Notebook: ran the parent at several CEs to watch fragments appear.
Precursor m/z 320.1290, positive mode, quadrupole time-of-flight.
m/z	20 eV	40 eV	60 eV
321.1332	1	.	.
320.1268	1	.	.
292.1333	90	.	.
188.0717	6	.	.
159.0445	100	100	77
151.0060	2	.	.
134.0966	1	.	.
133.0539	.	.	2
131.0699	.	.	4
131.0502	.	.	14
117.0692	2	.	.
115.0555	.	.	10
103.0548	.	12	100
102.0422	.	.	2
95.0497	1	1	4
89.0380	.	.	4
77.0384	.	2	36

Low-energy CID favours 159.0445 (C10H7O2+), whereas high-energy CID favours 103.0548 (C8H7+).
ADDUCT	[M+H-H2O]+
FORMULA	C20H19NO4
SMILES	Cc1c(C(=O)NCC(C)(C(=O)O)c2ccccc2)oc2ccccc12
